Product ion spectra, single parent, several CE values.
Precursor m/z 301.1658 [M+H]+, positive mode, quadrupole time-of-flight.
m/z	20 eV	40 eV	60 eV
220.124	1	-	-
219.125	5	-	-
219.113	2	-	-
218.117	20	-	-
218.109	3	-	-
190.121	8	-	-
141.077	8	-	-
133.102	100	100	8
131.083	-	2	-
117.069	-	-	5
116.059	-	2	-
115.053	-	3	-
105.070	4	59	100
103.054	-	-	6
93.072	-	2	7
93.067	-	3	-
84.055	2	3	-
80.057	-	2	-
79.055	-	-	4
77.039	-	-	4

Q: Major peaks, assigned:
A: 218.117 C13H16NO2+, 133.102 C10H13+
Q: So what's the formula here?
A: C16H20N4O2
Q: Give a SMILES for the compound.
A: C(C)(C)(C(=O)NCC(=O)Nc1cn[nH]c1)c1ccc(C)cc1
